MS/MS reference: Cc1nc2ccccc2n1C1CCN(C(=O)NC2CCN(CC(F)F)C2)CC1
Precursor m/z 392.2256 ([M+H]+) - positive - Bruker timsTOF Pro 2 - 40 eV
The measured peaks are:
        MZ  Intensity
    84.081         16
   132.062          4
   133.076         12
   134.078         19
   149.053         15
   177.084        100
Ion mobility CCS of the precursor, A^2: 194.9
